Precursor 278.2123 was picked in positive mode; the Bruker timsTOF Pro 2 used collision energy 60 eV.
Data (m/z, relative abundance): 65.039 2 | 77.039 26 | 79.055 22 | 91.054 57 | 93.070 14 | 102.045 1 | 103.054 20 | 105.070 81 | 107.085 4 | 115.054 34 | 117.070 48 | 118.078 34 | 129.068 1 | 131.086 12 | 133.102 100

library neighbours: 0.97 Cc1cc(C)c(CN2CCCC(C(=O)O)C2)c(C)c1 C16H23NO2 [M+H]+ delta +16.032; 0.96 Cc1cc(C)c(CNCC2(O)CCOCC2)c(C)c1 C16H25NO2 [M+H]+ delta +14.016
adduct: [M+H]+
formula: C17H27NO2
precursor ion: C17H28NO2+
fragments: 133.102 C10H13+; 105.070 C8H9+; 91.054 C7H7+
smiles: Cc1cc(C)c(CNCC2(CO)CCOCC2)c(C)c1
